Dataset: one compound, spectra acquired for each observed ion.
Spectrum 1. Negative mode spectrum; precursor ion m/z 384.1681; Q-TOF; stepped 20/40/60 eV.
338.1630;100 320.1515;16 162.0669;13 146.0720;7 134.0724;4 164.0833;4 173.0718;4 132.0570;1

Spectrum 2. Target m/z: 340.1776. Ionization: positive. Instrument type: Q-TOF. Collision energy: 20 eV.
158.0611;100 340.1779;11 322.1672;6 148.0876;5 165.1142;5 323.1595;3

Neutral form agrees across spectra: 339.1699 from 384.1681 as [M+HCOO]-; 339.1703 from 340.1776 as [M+H]+.
Q: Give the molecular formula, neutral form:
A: C18H21N5O2
Q: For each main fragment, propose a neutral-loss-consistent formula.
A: from the [M+H]+ precursor, 322.1672 C18H20N5O+; 165.1142 C8H13N4+; 158.0611 C10H8NO+; 148.0876 C8H10N3+
Q: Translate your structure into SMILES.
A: Cn1cc(C(=O)NCC2CC(c3nnc[nH]3)CC2O)c2ccccc21
